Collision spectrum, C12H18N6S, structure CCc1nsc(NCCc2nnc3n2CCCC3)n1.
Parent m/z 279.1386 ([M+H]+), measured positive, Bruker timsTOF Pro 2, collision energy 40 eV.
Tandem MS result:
'108.0562' '0.09' "C5H6N3+", '142.0440' '0.05' "C5H8N3S+", '150.1032' '1.00' "C8H12N3+"
